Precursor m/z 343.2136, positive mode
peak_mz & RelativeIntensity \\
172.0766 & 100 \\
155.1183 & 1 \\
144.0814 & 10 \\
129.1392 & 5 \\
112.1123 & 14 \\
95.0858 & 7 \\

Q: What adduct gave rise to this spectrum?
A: [M+H]+
Q: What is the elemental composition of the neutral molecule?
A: C19H26N4O2
Q: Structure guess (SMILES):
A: Cn1c(=O)c(CNC(=O)NC(CN)C2CCCC2)cc2ccccc21
Q: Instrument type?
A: Bruker timsTOF Pro 2
Q: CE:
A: 40 eV
Q: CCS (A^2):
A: 185.9
